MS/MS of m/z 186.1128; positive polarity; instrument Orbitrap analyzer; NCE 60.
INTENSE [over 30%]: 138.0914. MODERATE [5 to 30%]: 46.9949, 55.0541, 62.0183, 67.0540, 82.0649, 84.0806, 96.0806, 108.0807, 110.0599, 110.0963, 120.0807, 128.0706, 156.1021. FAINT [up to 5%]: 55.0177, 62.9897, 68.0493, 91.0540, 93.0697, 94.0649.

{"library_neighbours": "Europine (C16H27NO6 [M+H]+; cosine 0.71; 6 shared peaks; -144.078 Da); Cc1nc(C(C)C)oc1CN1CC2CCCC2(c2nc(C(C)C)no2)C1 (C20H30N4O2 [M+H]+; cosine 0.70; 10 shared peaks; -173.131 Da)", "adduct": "[M+H]+", "formula": "C9H15NO3", "precursor_ion": "C9H16NO3+", "fragments": "138.0914 C8H12NO+, 128.0706 C6H10NO2+, 82.0649 C5H8N+", "class": "Quinuclidines / Quinuclidones", "name": "prima-1", "smiles": "O=C1C2CCN(CC2)C1(CO)CO"}
